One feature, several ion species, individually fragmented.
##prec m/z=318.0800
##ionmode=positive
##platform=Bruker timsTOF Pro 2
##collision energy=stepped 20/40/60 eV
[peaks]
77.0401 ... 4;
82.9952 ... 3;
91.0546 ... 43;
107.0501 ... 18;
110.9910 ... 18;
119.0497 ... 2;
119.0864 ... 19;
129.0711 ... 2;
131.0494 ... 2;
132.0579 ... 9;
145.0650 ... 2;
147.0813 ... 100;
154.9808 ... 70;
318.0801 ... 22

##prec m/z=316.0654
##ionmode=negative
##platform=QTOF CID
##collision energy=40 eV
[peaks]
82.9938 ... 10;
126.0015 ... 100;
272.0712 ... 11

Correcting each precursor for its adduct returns 317.0727 from 318.0800 as [M+H]+, 317.0727 from 316.0654 as [M-H]-.
Q: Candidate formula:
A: C16H15NO4S
Q: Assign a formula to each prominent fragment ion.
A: from the [M+H]+ precursor, 154.9808 C6H3O3S+, 147.0813 C10H11O+, 119.0864 C9H11+, 107.0501 C7H7O+, 91.0546 C7H7+
Q: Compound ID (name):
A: 5-{[(3,4-dihydro-2H-1-benzopyran-4-yl)methyl]carbamoyl}thiophene-2-carboxylic acid
Q: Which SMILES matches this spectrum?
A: O=C(O)c1ccc(C(=O)NCC2CCOc3ccccc32)s1
